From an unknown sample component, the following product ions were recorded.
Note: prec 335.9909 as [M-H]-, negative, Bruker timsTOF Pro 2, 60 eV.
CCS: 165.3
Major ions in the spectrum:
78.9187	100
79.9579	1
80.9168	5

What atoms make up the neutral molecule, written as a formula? C11H16BrNO4S. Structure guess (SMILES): O=S(=O)(NCCCO)c1cc(Br)c(C)cc1OC.
